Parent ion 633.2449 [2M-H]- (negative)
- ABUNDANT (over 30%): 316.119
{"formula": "C17H19NO5", "precursor_ion": "C34H37N2O10-", "instrument": "Bruker timsTOF Pro 2", "collision_energy": "20 eV", "ccs": "244.0"}
